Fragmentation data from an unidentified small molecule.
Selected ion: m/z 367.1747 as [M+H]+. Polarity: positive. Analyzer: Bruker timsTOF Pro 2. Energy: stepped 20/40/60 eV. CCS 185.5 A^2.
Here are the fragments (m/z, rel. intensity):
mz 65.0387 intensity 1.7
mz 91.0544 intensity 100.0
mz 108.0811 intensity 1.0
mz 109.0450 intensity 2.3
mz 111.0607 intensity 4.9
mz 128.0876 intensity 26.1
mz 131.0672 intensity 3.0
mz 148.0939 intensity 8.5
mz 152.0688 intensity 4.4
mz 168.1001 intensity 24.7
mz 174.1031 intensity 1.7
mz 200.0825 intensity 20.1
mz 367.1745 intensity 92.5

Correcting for [M+H]+, the parent compound comes out at 367.1747 - 1.0073 = 366.1674 Da.
formula_candidates=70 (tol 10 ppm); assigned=C18H21F3N4O; error=+1.9 ppm; rdbe=9
Fragment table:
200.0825 C11H10N3O+, loss of C7H12F3N
168.1001 C7H13F3N+, loss of C11H9N3O
148.0939 C7H12F2N+, loss of C11H10FN3O
128.0876 C7H11FN+, loss of C11H11F2N3O
91.0544 C7H7+, loss of C11H15F3N4O; benzyl/tropylium
Final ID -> CC1(C)C(C(F)(F)F)CCN1C(=O)Nc1ccn(Cc2ccccc2)n1 | C18H21F3N4O
